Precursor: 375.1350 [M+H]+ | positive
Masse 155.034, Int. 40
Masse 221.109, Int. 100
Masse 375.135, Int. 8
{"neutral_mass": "374.1278", "formula": "C19H19FN2O5", "groups": "alcohol; tertiary amine; benzene ring; piperidine; aryl fluoride", "smiles": "O=c1cc(CO)oc(CN2CCC(c3noc4cc(F)ccc34)CC2)c1O", "instrument": "Orbitrap ID-X", "collision_energy": "NCE 20"}
